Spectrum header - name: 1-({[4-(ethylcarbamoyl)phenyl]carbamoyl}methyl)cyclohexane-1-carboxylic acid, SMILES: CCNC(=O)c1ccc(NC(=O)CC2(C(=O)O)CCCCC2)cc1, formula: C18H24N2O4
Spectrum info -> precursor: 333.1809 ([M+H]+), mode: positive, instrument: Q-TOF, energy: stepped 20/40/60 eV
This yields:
81.0696/187 C6H9+,92.0496/161 C6H6N+,94.0655/138 C6H8N+,120.0447/734 C7H6NO+,135.0920/173 C8H11N2+,
146.0241/191 C8H4NO2+,165.1027/305 C9H13N2O+,191.0820/227 C10H11N2O2+,216.1390/119 C14H18NO+,287.1762/781 C17H23N2O2+,
315.1705/332 C18H23N2O3+,333.1814/999 C18H25N2O4+
